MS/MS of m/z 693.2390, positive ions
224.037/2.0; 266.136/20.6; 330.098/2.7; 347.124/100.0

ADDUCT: [2M+H]+
FORMULA: C15H20F2N2O3S
RDBE: 6
INSTRUMENT: Bruker timsTOF Pro 2
COLLISION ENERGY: 40 eV
CCS: 241.7
